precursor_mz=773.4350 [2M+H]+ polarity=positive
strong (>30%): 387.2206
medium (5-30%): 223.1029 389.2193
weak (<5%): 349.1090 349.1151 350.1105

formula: C21H30N4OS
instrument: Bruker timsTOF Pro 2
collision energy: 40 eV
ccs: 284.5
